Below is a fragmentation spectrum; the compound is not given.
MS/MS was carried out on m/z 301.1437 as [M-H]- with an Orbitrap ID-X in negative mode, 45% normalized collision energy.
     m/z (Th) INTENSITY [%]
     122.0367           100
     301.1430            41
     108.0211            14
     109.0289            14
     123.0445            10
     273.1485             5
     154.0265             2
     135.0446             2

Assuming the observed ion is [M-H]-, M is 301.1437 + 1.0073 = 302.1510 Da.
Of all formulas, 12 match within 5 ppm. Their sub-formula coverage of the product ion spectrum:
C13H23ClN4O2 +0.1 ppm, 95%
C12H23N4O3P +0.7 ppm, 95%
C18H22O4 -2.8 ppm, 100%
The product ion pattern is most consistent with C18H22O4 (mass error -2.8 ppm, RDBE 8).
My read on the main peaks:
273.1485 C17H21O3-, loss of carbon monoxide (CO)
123.0445 C7H7O2-, loss of C11H14O2
122.0367 C7H6O2-, loss of C11H15O2
109.0289 C6H5O2-, loss of C12H16O2
108.0211 C6H4O2-, loss of C12H17O2
Name: Masoprocol; Formula: C18H22O4; SMILES: CC(Cc1ccc(O)c(O)c1)C(C)Cc1ccc(O)c(O)c1
Can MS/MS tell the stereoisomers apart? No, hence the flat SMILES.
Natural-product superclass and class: Shikimates and Phenylpropanoids / Lignans
In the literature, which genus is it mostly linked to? Larrea
